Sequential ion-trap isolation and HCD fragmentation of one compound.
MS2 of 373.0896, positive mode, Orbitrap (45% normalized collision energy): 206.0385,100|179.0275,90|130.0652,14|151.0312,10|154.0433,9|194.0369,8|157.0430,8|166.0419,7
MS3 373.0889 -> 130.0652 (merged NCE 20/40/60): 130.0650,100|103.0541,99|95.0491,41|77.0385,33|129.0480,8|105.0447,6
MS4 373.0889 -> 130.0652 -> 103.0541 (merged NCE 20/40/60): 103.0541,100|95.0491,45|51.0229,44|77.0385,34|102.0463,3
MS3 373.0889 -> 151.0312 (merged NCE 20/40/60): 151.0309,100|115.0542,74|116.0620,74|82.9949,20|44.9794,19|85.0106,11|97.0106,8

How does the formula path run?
C18H18ClN4OS+ -(C9H10ClN3OS)-> C9H8N+ -(CHN)-> C8H7+
C18H18ClN4OS+ -(C9H10N4OS)-> C9H8Cl+
Q: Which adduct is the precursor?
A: [M+H]+
Q: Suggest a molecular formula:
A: C18H17ClN4OS
Q: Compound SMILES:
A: CCc1csc(-n2cc(C(=O)N3CCc4c(Cl)cccc4C3)cn2)n1
